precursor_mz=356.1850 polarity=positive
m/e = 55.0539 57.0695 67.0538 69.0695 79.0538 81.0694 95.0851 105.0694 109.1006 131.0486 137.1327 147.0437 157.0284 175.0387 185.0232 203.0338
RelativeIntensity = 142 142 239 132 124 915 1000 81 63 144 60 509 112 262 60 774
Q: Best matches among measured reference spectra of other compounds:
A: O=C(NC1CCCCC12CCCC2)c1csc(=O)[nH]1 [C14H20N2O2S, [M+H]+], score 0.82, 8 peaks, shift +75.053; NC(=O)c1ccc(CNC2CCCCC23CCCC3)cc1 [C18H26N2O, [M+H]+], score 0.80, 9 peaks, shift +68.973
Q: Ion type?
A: [M+NH4]+
Q: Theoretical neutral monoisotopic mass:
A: 338.1518
Q: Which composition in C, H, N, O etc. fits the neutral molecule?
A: C21H22O4
Q: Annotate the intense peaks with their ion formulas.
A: 203.0338 C11H7O4+, 175.0387 C10H7O3+, 81.0694 C6H9+, 79.0538 C6H7+, 69.0695 C5H9+, 67.0538 C5H7+, 57.0695 C4H9+, 55.0539 C4H7+
Q: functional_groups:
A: benzene ring, furan, prenyl
Q: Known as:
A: 8-geranyloxypsoralen
Q: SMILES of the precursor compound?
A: c1(=O)ccc2cc3ccoc3c(OCC=C(C)CCC=C(C)C)c2o1
Q: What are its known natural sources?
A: Glehnia littoralis, Tetradium daniellii and others
Q: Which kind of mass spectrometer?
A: Orbitrap ID-X
Q: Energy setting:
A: NCE 60
